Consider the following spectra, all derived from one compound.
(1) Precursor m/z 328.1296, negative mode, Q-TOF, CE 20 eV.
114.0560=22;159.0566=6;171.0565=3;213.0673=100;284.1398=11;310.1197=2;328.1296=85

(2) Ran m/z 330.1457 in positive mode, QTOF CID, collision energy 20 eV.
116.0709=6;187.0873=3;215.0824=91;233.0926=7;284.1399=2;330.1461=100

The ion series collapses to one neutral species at 329.1369 from 328.1296 as [M-H]-, 329.1384 from 330.1457 as [M+H]+.
Question: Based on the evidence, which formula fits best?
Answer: C17H19N3O4
Question: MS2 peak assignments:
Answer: from the [M+H]+ precursor, 215.0824 C12H11N2O2+; 187.0873 C11H11N2O+; 116.0709 C5H10NO2+
Question: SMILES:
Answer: O=C(O)C1CCCN1C(=O)CCCc1nc2ccccc2c(=O)[nH]1
